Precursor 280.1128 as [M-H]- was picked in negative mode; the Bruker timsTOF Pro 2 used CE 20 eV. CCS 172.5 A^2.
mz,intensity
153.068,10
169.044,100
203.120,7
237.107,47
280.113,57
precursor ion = C13H18N3O2S-
fragments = 237.107 C12H17N2OS-, 169.044 C7H9N2OS-
neutral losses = CHNO (isocyanic acid) to 237.107
formula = C13H19N3O2S
groups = lactam; phenol; thioether; pyrimidine
smiles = CCCc1cc(O)nc(SC2CCCCNC2=O)n1
